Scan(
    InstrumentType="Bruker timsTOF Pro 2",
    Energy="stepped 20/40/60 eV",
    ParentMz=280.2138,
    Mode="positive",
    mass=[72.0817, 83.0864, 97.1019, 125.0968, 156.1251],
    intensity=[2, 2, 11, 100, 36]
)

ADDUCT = [M+H]+
NEUTRAL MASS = 279.2059
PRECURSOR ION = C14H26N5O+
FRAGMENTS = 156.1251 C6H14N5+, 125.0968 C8H13O+, 97.1019 C7H13+
FORMULA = C14H25N5O
SMILES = CC(C)N(CCc1nn[nH]n1)C(=O)C1C(C)(C)C1(C)C
